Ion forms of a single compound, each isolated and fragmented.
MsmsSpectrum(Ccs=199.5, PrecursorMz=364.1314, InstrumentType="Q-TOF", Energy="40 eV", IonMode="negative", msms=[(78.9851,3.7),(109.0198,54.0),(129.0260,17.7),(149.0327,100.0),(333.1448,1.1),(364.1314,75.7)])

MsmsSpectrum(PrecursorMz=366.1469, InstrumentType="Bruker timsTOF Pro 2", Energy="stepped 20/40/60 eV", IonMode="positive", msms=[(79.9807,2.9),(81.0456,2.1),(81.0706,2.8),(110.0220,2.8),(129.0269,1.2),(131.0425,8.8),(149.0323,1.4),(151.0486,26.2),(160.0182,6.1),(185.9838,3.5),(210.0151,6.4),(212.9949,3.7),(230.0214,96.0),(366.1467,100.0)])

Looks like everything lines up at 365.1387 from 364.1314 as [M-H]-; 365.1396 from 366.1469 as [M+H]+ neutral.
{"formula": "C15H22F3N3O2S", "fragments": "from the [M-H]- precursor, 149.0327 C5H4F3N2-; 129.0260 C5H3F2N2-; 109.0198 C5H2FN2-", "smiles": "CC1(C)C2CCC1(C)C(NS(=O)(=O)c1cnn(CC(F)(F)F)c1)C2"}
